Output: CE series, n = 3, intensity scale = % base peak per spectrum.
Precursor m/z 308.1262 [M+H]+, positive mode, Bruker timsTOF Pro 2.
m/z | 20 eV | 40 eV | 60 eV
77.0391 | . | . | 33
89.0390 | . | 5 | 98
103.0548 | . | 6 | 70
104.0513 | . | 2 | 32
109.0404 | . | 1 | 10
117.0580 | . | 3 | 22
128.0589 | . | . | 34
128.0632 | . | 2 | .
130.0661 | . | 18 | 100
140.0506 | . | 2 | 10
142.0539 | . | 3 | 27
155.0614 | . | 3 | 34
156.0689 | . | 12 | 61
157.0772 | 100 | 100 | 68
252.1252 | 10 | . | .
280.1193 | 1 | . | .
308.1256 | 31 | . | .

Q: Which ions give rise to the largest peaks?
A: 157.0772 C10H9N2+, 156.0689 C10H8N2+, 155.0614 C10H7N2+, 142.0539 C9H6N2+, 140.0506 C10H6N+, 89.0390 C7H5+, 77.0391 C6H5+
Q: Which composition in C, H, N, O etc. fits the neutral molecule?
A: C15H13N7O
Q: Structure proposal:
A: Cn1ncc2c(=O)n(Cc3cccc(-n4cccn4)c3)nnc21
